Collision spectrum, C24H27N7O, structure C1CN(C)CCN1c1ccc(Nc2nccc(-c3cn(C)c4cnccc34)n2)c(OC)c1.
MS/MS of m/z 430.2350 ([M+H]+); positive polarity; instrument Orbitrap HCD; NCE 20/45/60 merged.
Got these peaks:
dominant, 30-100% | 430.235 [C24H28N7O+]
intermediate, 5-30% | 373.179 [C21H21N6O+], 371.163 [C21H19N6O+], 345.147 [C19H17N6O+], 341.152 [C20H17N6+], 339.136 [C20H15N6+], 327.136 [C19H15N6+], 300.125 [C18H14N5+], 72.081 [C4H10N+], 71.073 [C4H9N+], 70.065 [C4H8N+], 58.065 [C3H8N+], 42.034 [C2H4N+]
minor, 0-5% | 358.153 [C20H18N6O+], 313.132, 56.049 [C3H6N+]
